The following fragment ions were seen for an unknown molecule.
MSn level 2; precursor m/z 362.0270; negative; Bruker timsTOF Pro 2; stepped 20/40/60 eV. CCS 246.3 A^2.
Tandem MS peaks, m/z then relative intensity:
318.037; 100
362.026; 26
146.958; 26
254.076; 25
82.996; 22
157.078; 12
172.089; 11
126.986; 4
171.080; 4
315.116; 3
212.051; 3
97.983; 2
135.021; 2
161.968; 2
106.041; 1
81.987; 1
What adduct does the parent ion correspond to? [M-H]-
Which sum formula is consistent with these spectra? C15H13N3O4S2
Output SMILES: c1(NS(=O)(=O)c2ccc(C(=O)O)s2)cc(C)n(-c2ccccc2)n1
